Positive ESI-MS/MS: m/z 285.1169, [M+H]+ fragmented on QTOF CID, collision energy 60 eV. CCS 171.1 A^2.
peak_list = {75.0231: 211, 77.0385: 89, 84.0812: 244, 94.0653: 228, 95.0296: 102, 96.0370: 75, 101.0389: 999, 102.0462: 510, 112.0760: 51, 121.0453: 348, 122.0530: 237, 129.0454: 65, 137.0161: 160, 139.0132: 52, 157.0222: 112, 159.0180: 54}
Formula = C14H18ClFN2O
Fragments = 157.0222 C8H7ClF+; 122.0530 C8H7F+; 121.0453 C8H6F+; 102.0462 C8H6+; 101.0389 C8H5+; 94.0653 C6H8N+; 84.0812 C5H10N+; 75.0231 C6H3+
Groups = amide; secondary amine; benzene ring; piperidine; aryl fluoride; aryl chloride
Smiles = CC(NC(=O)C1CCNCC1)c1ccc(Cl)c(F)c1
